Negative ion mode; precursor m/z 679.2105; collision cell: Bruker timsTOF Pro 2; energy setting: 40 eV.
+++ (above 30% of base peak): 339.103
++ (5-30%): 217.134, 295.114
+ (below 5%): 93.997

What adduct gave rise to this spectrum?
[2M-H]-
Composition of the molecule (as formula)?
C15H20N2O5S
List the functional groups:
carboxylic acid, amide, sulfonamide, benzene ring, pyrrolidine
2D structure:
Cc1cc(C(=O)O)cc(C(=O)NCC2CCN(S(C)(=O)=O)C2)c1
Exam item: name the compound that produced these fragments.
3-{[(1-methanesulfonylpyrrolidin-3-yl)methyl]carbamoyl}-5-methylbenzoic acid
